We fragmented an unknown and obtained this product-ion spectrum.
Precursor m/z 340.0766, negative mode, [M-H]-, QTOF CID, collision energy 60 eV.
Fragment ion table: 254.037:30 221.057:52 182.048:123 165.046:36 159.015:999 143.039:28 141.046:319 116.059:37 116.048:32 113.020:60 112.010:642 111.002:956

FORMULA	C17H15N3O3S
SMILES	c12ccccc1c(C(=O)NCc1nc(C(=O)O)cs1)cn2CC=C
